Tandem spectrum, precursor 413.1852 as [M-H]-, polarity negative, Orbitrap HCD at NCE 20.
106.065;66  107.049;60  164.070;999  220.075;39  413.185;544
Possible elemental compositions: C18H33ClF2N2O2S (+1.3 ppm), C16H32F2N4O2S2 (-2.4 ppm), C21H32ClFN2OS (+4.1 ppm), C12H28F2N10S2 (+4.1 ppm), C26H26N2O3 (-4.5 ppm); 57 CHNOPSFCl formulas within 5 ppm
What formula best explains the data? C26H26N2O3
Anyone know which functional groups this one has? amide; methoxy; benzene ring; indole
Structure, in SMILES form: COc1ccc(C(CNC(=O)COc2ccccc2C)c2c[nH]c3ccccc23)cc1
